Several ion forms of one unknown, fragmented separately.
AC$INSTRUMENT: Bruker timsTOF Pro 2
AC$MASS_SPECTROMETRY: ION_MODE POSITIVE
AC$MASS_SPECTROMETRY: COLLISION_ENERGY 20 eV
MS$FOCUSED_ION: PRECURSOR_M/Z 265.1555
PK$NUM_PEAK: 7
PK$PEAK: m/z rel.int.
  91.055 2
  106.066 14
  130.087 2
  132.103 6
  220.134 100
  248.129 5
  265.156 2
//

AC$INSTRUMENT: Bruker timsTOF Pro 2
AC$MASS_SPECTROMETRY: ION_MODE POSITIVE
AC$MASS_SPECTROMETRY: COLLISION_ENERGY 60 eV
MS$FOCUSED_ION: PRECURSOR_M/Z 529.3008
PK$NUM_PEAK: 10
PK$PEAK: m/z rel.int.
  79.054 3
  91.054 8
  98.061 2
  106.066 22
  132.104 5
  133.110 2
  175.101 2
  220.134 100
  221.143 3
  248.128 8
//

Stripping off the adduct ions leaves 264.1482 from 265.1555 as [M+H]+, 264.1468 from 529.3008 as [2M+H]+.
- What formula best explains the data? C14H20N2O3
- Product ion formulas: from the [M+H]+ precursor, 248.129 C14H18NO3+; 220.134 C13H18NO2+; 132.103 C6H14NO2+; 106.066 C7H8N+
- What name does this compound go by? 2-amino-1-[2-(methoxymethyl)morpholin-4-yl]-2-phenylethan-1-one
- Canonical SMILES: COCC1CN(C(=O)C(N)c2ccccc2)CCO1
